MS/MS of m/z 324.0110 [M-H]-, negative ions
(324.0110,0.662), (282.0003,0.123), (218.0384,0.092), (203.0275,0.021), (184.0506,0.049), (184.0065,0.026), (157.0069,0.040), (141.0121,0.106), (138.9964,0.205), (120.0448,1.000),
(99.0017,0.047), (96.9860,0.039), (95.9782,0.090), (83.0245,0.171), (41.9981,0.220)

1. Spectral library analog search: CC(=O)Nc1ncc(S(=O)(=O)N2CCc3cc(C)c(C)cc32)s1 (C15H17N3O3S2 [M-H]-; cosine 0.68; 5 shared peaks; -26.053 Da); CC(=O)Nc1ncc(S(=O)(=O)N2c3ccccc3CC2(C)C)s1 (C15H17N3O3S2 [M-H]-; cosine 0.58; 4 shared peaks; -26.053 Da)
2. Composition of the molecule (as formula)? C12H11N3O4S2
3. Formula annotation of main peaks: 282.0003 C10H8N3O3S2-; 141.0121 C5H5N2OS-; 138.9964 C5H3N2OS-; 120.0448 C7H6NO-; 41.9981 CNO-
4. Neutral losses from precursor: C2H2O (ketene) to 282.0003
5. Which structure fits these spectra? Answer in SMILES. CC(=O)Nc1ncc(S(=O)(=O)NC(=O)c2ccccc2)s1
6. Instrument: Orbitrap ID-X
7. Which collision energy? merged NCE 20/30/60
